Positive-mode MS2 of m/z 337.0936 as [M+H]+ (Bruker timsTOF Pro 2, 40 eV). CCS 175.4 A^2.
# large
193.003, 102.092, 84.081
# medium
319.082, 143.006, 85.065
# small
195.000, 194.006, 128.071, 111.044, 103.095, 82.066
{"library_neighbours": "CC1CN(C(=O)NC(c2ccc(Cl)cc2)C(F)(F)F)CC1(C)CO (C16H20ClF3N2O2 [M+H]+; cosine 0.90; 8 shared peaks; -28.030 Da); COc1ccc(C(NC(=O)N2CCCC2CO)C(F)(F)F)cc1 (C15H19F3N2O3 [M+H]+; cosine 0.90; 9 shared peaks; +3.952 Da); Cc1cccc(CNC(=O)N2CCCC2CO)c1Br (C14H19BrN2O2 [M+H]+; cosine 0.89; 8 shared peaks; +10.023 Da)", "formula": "C14H16ClF3N2O2", "precursor_ion": "C14H17ClF3N2O2+", "smiles": "O=C(NC(c1ccc(Cl)cc1)C(F)(F)F)N1CCCC1CO"}
